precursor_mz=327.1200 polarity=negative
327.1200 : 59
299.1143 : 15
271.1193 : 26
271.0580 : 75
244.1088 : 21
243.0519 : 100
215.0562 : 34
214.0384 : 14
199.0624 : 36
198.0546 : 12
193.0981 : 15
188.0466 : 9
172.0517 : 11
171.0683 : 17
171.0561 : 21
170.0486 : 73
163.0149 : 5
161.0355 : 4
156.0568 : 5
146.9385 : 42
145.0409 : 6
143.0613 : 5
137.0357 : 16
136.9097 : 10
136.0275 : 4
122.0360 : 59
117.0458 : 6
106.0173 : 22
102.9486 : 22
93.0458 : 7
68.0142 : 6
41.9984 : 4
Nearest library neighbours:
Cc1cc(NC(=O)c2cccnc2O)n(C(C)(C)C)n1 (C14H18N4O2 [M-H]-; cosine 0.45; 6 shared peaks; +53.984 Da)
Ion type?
[M-H]-
So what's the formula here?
C15H16N6O3
What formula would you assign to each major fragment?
271.0580 C11H7N6O3-; 244.1088 C13H14N3O2-; 188.0466 C9H6N3O2-; 172.0517 C9H6N3O-; 145.0409 C8H5N2O-; 68.0142 C3H2NO-; 41.9984 CNO-
Are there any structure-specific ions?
41.9984 = cyanate
Report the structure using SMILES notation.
CC(C)(C)OC(=O)c1ccc(-n2[nH]cc(-n3ccnn3)c2=O)nc1
Name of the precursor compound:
IOX4
Which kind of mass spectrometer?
Orbitrap ID-X
Energy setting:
NCE 30%
